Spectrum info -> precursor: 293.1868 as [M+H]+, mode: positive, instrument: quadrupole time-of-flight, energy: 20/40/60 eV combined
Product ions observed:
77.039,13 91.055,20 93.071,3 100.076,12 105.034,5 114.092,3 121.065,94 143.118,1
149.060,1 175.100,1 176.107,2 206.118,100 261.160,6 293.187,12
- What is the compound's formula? C16H24N2O3
- Resolved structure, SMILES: COC(C(=O)N(C)CCN1CCOCC1)c1ccccc1
- Any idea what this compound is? 2-methoxy-N-methyl-N-[2-(morpholin-4-yl)ethyl]-2-phenylacetamide
